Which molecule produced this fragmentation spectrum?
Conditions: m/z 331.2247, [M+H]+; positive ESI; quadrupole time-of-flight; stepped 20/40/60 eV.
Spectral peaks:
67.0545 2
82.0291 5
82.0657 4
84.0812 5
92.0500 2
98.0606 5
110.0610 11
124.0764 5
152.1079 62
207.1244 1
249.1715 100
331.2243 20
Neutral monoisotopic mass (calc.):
330.2168
Label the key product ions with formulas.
249.1715 C13H21N4O+; 152.1079 C9H14NO+; 124.0764 C7H10NO+; 110.0610 C6H8NO+; 82.0291 C4H4NO+
What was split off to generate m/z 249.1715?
C4H6N2
What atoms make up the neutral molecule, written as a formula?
C17H26N6O
Unsaturation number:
8
Proposed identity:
1-[3-(3,5-dimethyl-1H-1,2,4-triazol-1-yl)piperidin-1-yl]-4-(2-methyl-1H-imidazol-1-yl)butan-1-one
Please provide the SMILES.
Cc1nc(C)n(C2CCCN(C(=O)CCCn3ccnc3C)C2)n1
